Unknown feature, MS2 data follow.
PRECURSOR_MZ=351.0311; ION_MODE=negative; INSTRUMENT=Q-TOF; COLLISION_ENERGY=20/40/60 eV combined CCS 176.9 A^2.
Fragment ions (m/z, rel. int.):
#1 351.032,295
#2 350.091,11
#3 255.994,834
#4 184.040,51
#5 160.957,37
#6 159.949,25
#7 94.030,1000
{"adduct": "[M-H]-", "neutral_mass": "352.0381", "precursor_ion": "C16H13Cl2N2O3-", "formula": "C16H14Cl2N2O3", "groups": "amide; phenol; benzene ring; pyridine; pyrrolidine; aryl chloride", "name": "3,5-dichloro-2-[3-(pyridin-3-yloxy)pyrrolidine-1-carbonyl]phenol", "smiles": "O=C(c1c(O)cc(Cl)cc1Cl)N1CCC(Oc2cccnc2)C1"}
